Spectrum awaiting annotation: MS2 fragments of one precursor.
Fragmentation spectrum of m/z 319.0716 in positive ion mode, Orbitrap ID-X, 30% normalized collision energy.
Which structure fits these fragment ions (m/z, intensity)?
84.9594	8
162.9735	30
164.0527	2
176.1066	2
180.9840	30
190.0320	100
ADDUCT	[M+H]+
FORMULA	C13H13F3N2O2S
SMILES	N(CC(O)C(F)(F)F)C(=O)c1c[nH]cc1-c1ccc(C)s1
